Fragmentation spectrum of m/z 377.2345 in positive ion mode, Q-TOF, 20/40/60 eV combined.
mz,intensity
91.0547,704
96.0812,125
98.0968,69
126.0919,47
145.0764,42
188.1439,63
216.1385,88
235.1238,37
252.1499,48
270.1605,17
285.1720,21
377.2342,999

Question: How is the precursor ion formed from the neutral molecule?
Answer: [M+H]+
Question: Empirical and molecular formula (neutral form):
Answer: C23H28N4O
Question: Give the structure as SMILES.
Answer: CC1(C(=O)NCCc2ccc3cn[nH]c3c2)CCN(Cc2ccccc2)CC1
Question: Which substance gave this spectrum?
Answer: 1-benzyl-N-[2-(1H-indazol-6-yl)ethyl]-4-methylpiperidine-4-carboxamide
